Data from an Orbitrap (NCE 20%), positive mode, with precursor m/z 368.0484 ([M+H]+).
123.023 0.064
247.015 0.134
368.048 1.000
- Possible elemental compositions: C20H11ClFNO3 (-0.1 ppm), C17H12ClF2NO4 (-3.2 ppm), C12H18ClN3O4S2 (-4.4 ppm); 73 CHNOPSFCl formulas within 5 ppm
- What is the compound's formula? C20H11ClFNO3
- Anyone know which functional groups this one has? amide; benzene ring; aryl fluoride; aryl chloride
- Predicted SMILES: O=C(Nc1ccc2c(=O)c3cccc(Cl)c3oc2c1)c1cccc(F)c1
